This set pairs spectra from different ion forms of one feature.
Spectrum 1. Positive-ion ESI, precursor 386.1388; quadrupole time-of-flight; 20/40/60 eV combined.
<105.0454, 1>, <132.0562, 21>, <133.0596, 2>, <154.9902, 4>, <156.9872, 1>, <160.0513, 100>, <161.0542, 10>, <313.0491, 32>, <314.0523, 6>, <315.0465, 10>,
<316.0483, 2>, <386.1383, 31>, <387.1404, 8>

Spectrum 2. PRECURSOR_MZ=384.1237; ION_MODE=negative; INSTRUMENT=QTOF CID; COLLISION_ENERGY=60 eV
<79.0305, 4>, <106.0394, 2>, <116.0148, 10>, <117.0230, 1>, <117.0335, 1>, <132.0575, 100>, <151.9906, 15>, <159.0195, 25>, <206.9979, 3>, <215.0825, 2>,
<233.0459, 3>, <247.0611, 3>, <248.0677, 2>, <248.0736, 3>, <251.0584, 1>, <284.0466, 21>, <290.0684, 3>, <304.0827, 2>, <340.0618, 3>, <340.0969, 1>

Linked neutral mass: 385.1315 from 386.1388 as [M+H]+; 385.1310 from 384.1237 as [M-H]-
Neutral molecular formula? C19H20ClN5O2. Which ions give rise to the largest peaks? from the [M-H]- precursor, 290.0684 C15H8N5O2-, 159.0195 C8H3N2O2-, 151.9906 C7H3ClNO-, 132.0575 C7H6N3-, 116.0148 C7H2NO-. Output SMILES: CC(C)CNC(=O)c1ccc(NC(=O)c2cnc3c(cnn3C)c2)cc1Cl.
